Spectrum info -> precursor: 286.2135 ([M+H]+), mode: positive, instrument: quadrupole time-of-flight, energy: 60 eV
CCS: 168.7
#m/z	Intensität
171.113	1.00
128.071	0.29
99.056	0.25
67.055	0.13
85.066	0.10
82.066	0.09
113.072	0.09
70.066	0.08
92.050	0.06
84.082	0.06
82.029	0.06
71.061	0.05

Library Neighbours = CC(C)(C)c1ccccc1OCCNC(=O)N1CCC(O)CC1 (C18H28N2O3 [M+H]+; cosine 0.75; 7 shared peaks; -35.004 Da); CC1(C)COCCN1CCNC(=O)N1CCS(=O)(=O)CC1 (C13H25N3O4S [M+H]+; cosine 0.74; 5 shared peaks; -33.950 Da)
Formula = C14H27N3O3
Diagnostic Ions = 70.066 = pyrrolinium (proline/pyrrolidine immonium)
Groups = alcohol; tertiary amine; urea; morpholine; pyrrolidine
Smiles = CC1(C)COCCN1CCNC(=O)N1CCC(CO)C1
